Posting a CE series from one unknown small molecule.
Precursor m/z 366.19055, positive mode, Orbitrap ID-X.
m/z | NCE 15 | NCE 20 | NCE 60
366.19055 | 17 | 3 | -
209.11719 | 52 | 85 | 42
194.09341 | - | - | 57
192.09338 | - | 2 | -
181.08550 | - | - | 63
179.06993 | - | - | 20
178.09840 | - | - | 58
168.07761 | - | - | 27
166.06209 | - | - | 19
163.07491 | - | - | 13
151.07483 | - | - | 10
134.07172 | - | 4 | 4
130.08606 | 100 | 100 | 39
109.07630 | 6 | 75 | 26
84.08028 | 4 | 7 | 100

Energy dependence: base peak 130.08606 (C6H12NO2+) at low CE -> 84.08028 (C5H10N+) at high CE.
{"adduct": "[M+H]+", "fragments": "209.11719 C12H17O3+; 194.09341 C11H14O3+; 181.08550 C10H13O3+; 179.06993 C10H11O3+; 178.09840 C11H14O2+; 168.07761 C9H12O3+; 166.06209 C9H10O3+; 163.07491 C10H11O2+", "formula": "C19H27NO6", "smiles": "N1(C(=O)C(CC)c2cc(OC)c(OC)c(OC)c2)CCCCC1C(=O)O"}
